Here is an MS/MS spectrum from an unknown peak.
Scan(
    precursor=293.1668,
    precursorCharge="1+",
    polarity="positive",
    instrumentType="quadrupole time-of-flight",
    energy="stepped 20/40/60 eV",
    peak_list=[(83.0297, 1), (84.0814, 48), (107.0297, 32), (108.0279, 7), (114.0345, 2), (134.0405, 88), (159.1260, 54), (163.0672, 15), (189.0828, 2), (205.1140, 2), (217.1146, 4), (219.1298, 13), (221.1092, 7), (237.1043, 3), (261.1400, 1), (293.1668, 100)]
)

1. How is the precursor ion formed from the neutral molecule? [M+H]+
2. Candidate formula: C16H21FN2O2
3. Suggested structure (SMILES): COCC1CN(Cc2ccc(C#N)c(F)c2)CC(C)(C)O1
